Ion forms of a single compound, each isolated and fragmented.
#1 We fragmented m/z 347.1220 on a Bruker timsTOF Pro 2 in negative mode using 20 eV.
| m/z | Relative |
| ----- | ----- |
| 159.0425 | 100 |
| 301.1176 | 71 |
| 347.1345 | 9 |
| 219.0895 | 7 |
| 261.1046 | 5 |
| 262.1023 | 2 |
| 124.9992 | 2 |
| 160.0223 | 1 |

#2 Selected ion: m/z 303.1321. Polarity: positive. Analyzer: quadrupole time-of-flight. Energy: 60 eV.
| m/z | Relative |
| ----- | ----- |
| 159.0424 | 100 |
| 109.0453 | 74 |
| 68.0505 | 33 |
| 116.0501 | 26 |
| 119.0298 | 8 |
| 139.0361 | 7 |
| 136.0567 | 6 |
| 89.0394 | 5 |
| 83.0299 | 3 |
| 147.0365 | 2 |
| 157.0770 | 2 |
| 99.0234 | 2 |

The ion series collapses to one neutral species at 302.1238 from 347.1220 as [M+HCOO]-, 302.1248 from 303.1321 as [M+H]+.
What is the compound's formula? C14H17F3N2O2
Determine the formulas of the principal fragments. from the [M+H]+ precursor, 159.0424 C8H6F3+; 109.0453 C7H6F+; 68.0505 C4H6N+
Structure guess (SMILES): COC1CNCC1NC(=O)Cc1ccccc1C(F)(F)F
